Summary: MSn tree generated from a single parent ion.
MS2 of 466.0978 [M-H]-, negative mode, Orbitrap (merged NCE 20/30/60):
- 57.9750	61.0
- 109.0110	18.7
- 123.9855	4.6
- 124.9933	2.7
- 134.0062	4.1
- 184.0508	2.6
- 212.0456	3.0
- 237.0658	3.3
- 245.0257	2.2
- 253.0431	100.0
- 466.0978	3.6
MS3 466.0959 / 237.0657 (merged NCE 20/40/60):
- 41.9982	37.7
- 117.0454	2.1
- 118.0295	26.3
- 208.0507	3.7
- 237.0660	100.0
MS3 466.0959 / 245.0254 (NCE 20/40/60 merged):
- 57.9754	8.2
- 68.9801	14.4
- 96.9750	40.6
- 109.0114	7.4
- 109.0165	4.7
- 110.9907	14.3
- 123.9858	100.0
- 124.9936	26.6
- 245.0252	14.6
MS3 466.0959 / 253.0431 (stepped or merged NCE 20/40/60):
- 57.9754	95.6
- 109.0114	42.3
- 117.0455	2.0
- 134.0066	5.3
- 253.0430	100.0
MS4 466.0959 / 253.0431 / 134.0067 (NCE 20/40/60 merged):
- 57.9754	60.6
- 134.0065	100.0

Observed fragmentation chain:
C25H16N5O3S-, minus C11H7N3O2 gives C14H9N2OS-
Formula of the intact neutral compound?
C25H17N5O3S
2D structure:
c1(C(=O)NN=Cc2ccc(Sc3nc4ccccc4c(=O)n3-c3ccccc3)o2)ccncc1
